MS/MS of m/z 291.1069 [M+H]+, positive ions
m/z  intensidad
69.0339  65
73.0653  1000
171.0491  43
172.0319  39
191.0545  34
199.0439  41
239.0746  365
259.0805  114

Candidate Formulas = C11H13F3N4O2 (+1.9 ppm), C8H15ClN8O2 (-3.5 ppm), C12H22Cl2F2O (-6.7 ppm), C16H18O3S (+6.7 ppm); 35 CHNOPSFCl formulas within 10 ppm
Formula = C11H13F3N4O2
Fragments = 259.0805 C10H10F3N4O+; 191.0545 C6H6F3N4+; 73.0653 C4H9O+
Smiles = o1nc(-c2cn(C)nc2C(F)(F)F)nc1C(C)(C)OC
Instrument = Bruker timsTOF Pro 2
Collision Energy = stepped 20/40/60 eV
Ccs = 156.2
